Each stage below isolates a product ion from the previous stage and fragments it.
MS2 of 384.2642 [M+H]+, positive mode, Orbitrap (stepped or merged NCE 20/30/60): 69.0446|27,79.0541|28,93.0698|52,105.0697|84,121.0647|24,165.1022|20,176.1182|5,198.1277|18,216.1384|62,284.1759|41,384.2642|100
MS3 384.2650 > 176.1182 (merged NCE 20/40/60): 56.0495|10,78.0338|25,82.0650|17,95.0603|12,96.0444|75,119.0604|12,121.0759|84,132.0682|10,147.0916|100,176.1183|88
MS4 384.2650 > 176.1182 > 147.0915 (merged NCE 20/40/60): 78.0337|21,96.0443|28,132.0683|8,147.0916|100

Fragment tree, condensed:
C23H34N3O2+ -(C13H20O2)-> C10H14N3+ -(CH3N)-> C9H11N2+
Formula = C23H33N3O2
Smiles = OC1CC(Cn2cccn2)CC1NCc1ccccc1COC1CCCCC1
